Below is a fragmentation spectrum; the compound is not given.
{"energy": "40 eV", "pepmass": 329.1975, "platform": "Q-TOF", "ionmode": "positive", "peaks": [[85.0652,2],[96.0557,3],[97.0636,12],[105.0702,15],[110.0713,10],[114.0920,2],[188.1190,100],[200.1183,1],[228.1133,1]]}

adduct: [M+H]+
neutral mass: 328.1899
precursor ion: C18H25N4O2+
fragments: 188.1190 C11H14N3+; 110.0713 C5H8N3+; 105.0702 C8H9+; 97.0636 C6H9O+; 96.0557 C4H6N3+
formula: C18H24N4O2
groups: amide, benzene ring, pyrazole
smiles: C(Cc1cc(NC(=O)CNC(=O)C(C)(C)C)[nH]n1)c1ccccc1
